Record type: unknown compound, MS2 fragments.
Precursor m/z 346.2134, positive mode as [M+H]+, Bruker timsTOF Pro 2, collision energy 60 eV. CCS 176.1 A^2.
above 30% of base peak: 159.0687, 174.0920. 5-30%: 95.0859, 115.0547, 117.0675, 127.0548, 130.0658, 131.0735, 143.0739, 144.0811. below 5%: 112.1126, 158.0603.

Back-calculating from [M+H]+, 346.2134 - 1.0073 yields a neutral mass of 345.2061 Da.
Against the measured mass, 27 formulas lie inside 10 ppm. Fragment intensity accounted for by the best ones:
C19H27N3O3 +2.6 ppm, 90%
C14H25F2N7O -7.9 ppm, 63%
C24H27NO -9.1 ppm, 90%
Tie-break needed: C19H27N3O3 = C24H27NO on fragment coverage. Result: C19H27N3O3 (+2.6 ppm, RDBE 8).
Consistent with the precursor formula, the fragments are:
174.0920 C11H12NO+, loss of C8H16N2O2
159.0687 C10H9NO+, loss of C9H19N2O2
144.0811 C10H10N+, loss of C9H18N2O3
143.0739 C10H9N+, loss of C9H19N2O3
117.0675 C4H9N2O2+, loss of C15H19NO
Cleaved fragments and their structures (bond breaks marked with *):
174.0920 *CCc1c[nH]c2cccc(OC)c12
159.0687 *Cc1c[nH]c2cccc(OC)c12
144.0811 *CCc1c[nH]c2cccc(*)c12
143.0739 *CCc1c[nH]c2cccc(*)c12
The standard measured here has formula C19H27N3O3 and structure COc1cccc2[nH]cc(CCNC(=O)NCC3CCCCC3O)c12.
